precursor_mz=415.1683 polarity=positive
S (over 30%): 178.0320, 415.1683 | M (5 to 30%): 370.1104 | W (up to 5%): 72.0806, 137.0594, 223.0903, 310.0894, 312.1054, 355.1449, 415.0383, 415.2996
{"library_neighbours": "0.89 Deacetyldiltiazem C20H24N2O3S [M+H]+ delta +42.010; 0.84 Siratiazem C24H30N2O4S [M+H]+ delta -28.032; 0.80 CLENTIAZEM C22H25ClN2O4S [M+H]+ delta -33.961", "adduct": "[M+H]+", "neutral_mass": "414.1613", "formula": "C22H26N2O4S", "fragments": "370.1104 C20H20NO4S+, 312.1054 C18H18NO2S+, 310.0894 C18H16NO2S+, 178.0320 C9H8NOS+", "smiles": "COc1ccc(C2Sc3ccccc3N(CCN(C)C)C(=O)C2OC(C)=O)cc1", "name": "diltiazem", "instrument": "Orbitrap ID-X", "collision_energy": "NCE 15"}
